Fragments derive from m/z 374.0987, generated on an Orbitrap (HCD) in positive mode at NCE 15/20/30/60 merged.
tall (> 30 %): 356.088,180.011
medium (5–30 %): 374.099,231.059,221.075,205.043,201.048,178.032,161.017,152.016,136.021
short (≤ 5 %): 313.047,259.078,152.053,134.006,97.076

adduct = [M+H]+
formula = C18H19N3O2S2
fragments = 356.088 C18H18N3OS2+, 231.059 C12H11N2OS+, 205.043 C10H9N2OS+, 178.032 C9H8NOS+, 161.017 C8H5N2S+
groups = amide; alcohol; tertiary amine; benzene ring; piperazine; thiophene; thiazole
smiles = O=C(c1nc2ccccc2s1)N1CCN(CC(O)c2cccs2)CC1
